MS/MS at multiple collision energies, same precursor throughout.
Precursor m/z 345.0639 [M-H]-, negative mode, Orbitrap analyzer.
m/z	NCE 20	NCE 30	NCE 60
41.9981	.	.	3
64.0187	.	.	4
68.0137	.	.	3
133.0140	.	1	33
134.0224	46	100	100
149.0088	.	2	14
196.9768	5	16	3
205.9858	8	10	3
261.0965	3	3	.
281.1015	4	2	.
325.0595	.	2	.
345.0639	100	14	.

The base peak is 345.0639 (C13H12F3N4O2S-) when the collision energy is low and 134.0224 (C5H3F3N-) when it is high.
1. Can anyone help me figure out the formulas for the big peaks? 196.9768 C5H2F3NO2S-; 134.0224 C5H3F3N-
2. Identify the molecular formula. C13H13F3N4O2S
3. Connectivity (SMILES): O=S(=O)(Nc1cnc(CC2CC2)nc1)c1c[nH]c(C(F)(F)F)c1
